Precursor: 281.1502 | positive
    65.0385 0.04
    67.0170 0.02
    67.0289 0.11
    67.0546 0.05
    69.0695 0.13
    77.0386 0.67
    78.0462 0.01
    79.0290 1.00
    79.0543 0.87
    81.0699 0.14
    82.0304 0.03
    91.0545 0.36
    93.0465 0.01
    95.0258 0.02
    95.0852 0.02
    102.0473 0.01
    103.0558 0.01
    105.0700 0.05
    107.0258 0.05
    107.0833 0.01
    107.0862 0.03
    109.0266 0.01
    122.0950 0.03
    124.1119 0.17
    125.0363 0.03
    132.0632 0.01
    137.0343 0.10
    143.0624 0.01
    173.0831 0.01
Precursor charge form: [M+H]+
What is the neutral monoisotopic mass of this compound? 280.1423
From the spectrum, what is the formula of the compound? C14H20N2O4
Major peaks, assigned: 79.0543 C6H7+, 79.0290 C4H3N2+, 77.0386 C6H5+
Give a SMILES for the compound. COCc1nocc1C(=O)N1CCC(O)C12CCCC2
Instrument: Bruker timsTOF Pro 2
Energy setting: 60 eV
CCS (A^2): 161.1
